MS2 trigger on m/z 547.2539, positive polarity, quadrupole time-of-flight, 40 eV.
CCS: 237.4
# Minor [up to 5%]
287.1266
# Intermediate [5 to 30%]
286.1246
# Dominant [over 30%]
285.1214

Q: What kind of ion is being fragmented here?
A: [2M+Na]+
Q: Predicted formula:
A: C14H18N2O3
